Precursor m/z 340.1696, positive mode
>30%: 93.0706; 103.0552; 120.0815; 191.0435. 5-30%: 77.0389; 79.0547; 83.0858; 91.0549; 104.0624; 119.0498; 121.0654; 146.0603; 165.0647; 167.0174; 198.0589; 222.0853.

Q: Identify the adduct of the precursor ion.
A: [M+H]+
Q: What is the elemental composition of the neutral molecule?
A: C16H25N3O3S
Q: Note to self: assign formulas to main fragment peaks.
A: 146.0603 C9H8NO+, 120.0815 C8H10N+, 104.0624 C8H8+, 103.0552 C8H7+, 93.0706 C7H9+
Q: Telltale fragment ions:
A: 91.0549 = benzyl/tropylium; 77.0389 = phenyl
Q: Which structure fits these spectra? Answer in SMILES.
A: CNS(=O)(=O)Cc1ccc(CNC(=O)NC2CCCCC2)cc1
Q: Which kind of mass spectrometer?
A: Bruker timsTOF Pro 2
Q: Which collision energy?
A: 40 eV
Q: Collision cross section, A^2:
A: 176.7
